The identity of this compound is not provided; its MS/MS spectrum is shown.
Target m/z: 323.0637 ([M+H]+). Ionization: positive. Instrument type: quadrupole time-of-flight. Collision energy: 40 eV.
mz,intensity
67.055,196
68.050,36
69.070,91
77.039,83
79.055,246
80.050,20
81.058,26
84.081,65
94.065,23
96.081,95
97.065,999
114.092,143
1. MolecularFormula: C12H16ClFN2O3S
2. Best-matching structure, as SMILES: c1(F)cc(Cl)cc(S(=O)(=O)NC2(CN)CCOCC2)c1
